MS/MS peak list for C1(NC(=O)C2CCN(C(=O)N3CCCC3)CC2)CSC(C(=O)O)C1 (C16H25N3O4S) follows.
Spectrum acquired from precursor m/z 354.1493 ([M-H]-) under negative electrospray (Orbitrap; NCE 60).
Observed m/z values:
Strong (above 30% of base peak): 41.9981	58.9955 | Medium (5-30%): 74.0063
